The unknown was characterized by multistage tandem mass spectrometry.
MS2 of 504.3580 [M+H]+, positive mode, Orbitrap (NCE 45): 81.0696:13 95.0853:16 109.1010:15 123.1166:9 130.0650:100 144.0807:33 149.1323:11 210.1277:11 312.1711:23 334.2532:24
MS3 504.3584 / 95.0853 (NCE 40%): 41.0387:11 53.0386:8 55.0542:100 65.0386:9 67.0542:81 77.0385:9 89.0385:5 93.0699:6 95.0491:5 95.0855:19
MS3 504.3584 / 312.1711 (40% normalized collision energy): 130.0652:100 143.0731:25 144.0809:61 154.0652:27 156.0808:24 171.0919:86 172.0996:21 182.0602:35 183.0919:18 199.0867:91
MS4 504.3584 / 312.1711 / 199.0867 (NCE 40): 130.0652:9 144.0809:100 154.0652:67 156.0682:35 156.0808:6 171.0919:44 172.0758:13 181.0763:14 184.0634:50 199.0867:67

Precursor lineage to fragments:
C32H46N3O2+, minus C25H35N3O2 gives C7H11+
C32H46N3O2+, minus C14H24 gives C18H22N3O2+, minus C6H11NO gives C12H11N2O+
- From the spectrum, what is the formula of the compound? C32H45N3O2
- Can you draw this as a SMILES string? CC(C)CC1NC(=O)C2CC34CC5C6(C)CCCC(C)(C)C6CCC5(C)N(c5ccccc53)C4N2C1=O
